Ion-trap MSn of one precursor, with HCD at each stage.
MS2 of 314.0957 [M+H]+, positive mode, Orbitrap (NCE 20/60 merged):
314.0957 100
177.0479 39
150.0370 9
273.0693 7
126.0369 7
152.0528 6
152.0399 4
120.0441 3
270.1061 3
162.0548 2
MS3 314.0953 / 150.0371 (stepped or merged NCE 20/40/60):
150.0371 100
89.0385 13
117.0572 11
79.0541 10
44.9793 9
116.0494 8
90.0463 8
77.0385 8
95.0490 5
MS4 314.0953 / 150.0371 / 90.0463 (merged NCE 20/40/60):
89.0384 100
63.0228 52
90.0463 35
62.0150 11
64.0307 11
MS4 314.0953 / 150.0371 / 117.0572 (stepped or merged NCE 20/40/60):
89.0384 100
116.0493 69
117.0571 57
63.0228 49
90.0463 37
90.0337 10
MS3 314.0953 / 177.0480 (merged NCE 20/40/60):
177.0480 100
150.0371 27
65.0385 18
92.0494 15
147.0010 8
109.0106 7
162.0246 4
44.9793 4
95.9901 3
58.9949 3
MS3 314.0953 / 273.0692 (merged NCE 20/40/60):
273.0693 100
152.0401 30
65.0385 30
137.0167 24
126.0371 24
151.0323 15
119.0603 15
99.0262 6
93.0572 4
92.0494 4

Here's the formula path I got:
C16H16N3O2S+, minus C7H7NO2 gives C9H9N2S+
C16H16N3O2S+, minus C2H3N gives C14H13N2O2S+
Formula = C16H15N3O2S
Smiles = Cc1nc(Nc2ccc(C(=O)O)cc2)c2c(C)c(C)sc2n1
